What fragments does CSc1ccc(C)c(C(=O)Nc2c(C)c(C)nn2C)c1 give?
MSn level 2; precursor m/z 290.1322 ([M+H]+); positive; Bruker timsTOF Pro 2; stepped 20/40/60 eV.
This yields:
pic 91.055 / 9 "C7H7+"
pic 97.012 / 5
pic 104.063 / 5
pic 121.012 / 9 "C7H5S+"
pic 122.019 / 17 "C7H6S+"
pic 137.043 / 57 "C8H9S+"
pic 165.038 / 65 "C9H9OS+"
pic 290.133 / 100 "C15H20N3OS+"
